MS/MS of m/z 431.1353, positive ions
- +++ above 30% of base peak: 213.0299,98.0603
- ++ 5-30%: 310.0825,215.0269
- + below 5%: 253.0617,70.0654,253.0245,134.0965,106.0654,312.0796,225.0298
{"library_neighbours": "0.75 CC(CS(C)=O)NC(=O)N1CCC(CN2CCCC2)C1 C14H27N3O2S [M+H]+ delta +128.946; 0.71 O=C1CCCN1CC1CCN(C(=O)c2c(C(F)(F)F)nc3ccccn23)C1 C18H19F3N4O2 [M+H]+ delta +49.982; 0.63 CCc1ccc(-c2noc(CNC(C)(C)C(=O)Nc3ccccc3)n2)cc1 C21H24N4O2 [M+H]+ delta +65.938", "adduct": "[M+H]+", "candidate_formulas": "C21H20F2N4O2S (+1.2 ppm), C18H27ClF3O4P (-1.7 ppm), C16H27ClO11 (+8.9 ppm); 247 CHNOPSFCl formulas within 10 ppm", "formula": "C21H20F2N4O2S", "fragments": "310.0825 C14H14F2N3OS+; 215.0269 C11H7N2OS+; 213.0299 C9H7F2N2S+; 98.0603 C5H8NO+; 70.0654 C4H8N+", "smiles": "Fc1ccc(-c2csc(NC(=O)CNC(C)(C)C(=O)Nc3ccccc3)n2)cc1F", "instrument": "Bruker timsTOF Pro 2", "collision_energy": "40 eV", "ccs": "204.5"}
